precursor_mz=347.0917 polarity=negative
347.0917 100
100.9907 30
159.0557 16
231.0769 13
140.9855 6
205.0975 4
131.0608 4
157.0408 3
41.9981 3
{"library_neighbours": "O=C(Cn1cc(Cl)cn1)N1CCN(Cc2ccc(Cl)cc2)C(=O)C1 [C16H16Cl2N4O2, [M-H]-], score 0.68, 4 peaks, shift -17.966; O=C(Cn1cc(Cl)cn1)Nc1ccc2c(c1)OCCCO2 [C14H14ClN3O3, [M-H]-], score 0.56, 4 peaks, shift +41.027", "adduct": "[M-H]-", "formula": "C16H17ClN4O3", "precursor_ion": "C16H16ClN4O3-", "fragments": "231.0769 C12H11N2O3-, 159.0557 C9H7N2O-, 100.9907 C3H2ClN2-", "smiles": "c1c(NC(=O)Cn2cc(Cl)cn2)ccc2c1CCN2C(=O)COC", "instrument": "Orbitrap ID-X", "collision_energy": "merged NCE 20/45/60"}
